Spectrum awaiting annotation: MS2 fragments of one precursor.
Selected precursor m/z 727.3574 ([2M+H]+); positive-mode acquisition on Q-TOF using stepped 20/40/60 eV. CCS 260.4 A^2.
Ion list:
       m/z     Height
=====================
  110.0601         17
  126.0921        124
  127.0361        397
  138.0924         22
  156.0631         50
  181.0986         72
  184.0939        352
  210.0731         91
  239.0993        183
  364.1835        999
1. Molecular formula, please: C19H23F2N3O2
2. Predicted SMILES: CCc1noc(CC)c1CNC(=O)N(Cc1c(F)cccc1F)C1CC1
